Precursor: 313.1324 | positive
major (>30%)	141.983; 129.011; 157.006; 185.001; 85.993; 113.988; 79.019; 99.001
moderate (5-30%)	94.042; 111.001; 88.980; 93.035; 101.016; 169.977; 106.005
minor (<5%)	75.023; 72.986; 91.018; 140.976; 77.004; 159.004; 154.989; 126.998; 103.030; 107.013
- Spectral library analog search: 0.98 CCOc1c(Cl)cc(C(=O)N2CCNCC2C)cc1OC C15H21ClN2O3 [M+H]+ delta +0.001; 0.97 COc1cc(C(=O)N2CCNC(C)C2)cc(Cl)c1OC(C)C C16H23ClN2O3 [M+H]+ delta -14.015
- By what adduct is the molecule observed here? [M+H]+
- Which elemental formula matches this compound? C15H21ClN2O3
- What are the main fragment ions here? 185.001 C8H6ClO3+, 157.006 C7H6ClO2+, 129.011 C6H6ClO+, 111.001 C6H4Cl+, 79.019 C5H3O+
- Deduced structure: CCCOc1c(Cl)cc(C(=O)N2CCC(N)C2)cc1OC
- MS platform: Bruker timsTOF Pro 2
- CE: 60 eV
- CCS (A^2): 177.3
